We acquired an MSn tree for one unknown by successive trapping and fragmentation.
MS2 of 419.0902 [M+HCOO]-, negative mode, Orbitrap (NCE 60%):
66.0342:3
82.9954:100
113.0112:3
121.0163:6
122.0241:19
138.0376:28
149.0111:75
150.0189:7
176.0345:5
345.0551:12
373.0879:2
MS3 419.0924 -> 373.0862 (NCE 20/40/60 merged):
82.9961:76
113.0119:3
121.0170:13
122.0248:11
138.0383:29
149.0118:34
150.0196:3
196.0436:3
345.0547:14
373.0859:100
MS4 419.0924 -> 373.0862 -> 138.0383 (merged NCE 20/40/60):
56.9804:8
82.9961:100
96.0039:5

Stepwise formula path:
C19H19N2O7S- -(CH2O2)-> C18H17N2O5S- -(C11H9NO5)-> C7H8NS-
1. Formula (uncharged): C18H18N2O5S
2. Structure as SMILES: C1(C(=O)Nc2ccc3c(c2)OCCO3)COCC(=O)N1Cc1cccs1
